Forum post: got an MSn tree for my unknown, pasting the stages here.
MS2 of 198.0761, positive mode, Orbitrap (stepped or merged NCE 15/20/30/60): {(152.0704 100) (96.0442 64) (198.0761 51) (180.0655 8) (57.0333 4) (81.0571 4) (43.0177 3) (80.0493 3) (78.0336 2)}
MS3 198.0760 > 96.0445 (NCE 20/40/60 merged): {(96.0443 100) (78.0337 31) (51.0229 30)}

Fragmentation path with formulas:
C9H12NO4+ -(C4H6O3)-> C5H6NO+
adduct: [M+H]+
formula: C9H11NO4
smiles: CC(O)(Cn1ccccc1=O)C(=O)O
